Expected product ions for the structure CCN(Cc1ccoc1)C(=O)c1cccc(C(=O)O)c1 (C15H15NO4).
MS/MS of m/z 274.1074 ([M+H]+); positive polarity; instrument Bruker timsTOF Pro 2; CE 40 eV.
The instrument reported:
81.0338/100%
108.0811/2%
121.0289/26%
148.0392/4%
149.0239/40%
CCS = 162.2
